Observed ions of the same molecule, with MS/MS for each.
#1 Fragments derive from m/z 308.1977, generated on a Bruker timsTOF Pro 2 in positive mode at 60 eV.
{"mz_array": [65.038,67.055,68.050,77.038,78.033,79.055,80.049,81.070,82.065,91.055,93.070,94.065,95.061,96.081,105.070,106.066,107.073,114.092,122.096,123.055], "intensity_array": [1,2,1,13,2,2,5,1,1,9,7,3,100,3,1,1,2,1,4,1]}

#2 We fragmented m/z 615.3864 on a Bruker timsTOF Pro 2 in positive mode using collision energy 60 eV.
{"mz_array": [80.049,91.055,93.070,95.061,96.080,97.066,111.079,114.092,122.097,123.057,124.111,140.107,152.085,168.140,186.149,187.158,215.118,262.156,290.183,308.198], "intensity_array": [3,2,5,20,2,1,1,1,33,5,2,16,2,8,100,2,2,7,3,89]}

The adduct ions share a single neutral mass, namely 307.1904 from 308.1977 as [M+H]+, 307.1896 from 615.3864 as [2M+H]+.
Formula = C16H25N3O3
Fragments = from the [M+H]+ precursor, 95.061 C5H7N2+; 93.070 C7H9+; 91.055 C7H7+; 80.049 C5H6N+; 77.038 C6H5+
Smiles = CCOC1CC(O)C12CCN(C(=O)Cc1cc(C)[nH]n1)CC2
